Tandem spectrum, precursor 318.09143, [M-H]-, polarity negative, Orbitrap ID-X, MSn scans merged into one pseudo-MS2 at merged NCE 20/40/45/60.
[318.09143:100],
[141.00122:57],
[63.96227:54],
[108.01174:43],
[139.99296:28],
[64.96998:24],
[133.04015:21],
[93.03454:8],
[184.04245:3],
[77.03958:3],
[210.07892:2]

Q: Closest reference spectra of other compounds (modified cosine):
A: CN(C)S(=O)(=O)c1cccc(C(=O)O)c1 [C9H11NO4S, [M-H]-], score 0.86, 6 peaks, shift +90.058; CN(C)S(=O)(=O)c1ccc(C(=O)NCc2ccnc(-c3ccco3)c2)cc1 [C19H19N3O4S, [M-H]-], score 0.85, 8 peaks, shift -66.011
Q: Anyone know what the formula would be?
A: C15H17N3O3S
Q: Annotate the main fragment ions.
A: 141.00122 C6H5O2S-, 133.04015 C7H5N2O-, 108.01174 C2H6NO2S-, 64.96998 HO2S-, 63.96227 O2S-
Q: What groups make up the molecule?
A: amide; sulfonamide; benzene ring; pyridine
Q: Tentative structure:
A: S(=O)(=O)(c1ccc(C(=O)NCc2ccccn2)cc1)N(C)C
